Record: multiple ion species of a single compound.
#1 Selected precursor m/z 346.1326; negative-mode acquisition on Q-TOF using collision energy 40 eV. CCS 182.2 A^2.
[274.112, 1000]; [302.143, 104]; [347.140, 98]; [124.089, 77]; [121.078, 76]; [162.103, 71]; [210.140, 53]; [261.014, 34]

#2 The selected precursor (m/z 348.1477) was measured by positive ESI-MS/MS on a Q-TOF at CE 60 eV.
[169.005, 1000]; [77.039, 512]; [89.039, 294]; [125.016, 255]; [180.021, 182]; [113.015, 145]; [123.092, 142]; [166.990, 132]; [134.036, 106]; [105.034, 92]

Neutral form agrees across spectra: 347.1399 from 346.1326 as [M-H]-, 347.1404 from 348.1477 as [M+H]+.
Top-ranked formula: C18H22ClN3O2
Annotated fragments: from the [M-H]- precursor, 302.143 C17H21ClN3-; 274.112 C15H17ClN3-; 162.103 C9H12N3-; 121.078 C7H9N2-
Which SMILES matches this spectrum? CCn1cc(C2CCN(Cc3c(Cl)cccc3C(=O)O)CC2)cn1
